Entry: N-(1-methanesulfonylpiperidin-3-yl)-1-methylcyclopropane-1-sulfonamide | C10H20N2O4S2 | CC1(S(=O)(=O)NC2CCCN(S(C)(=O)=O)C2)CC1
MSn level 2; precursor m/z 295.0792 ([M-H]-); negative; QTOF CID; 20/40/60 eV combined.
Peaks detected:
79.982 -> 0.03 H2NO2S-
134.028 -> 0.06 C4H8NO2S-
145.044 -> 0.03 C5H9N2OS-
163.055 -> 0.27 C5H11N2O2S-
217.102 -> 1.00 C9H17N2O2S-
295.079 -> 0.78 C10H19N2O4S2-
